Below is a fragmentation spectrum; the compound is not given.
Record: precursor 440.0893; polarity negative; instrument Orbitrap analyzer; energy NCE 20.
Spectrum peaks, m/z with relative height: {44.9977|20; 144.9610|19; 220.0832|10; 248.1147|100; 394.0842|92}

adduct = [M+HCOO]-
formula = C17H19Cl2N5O2
smiles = Cc1nnc(CNC(=O)C2CCCN2C(=O)c2cc(Cl)ccc2Cl)n1C
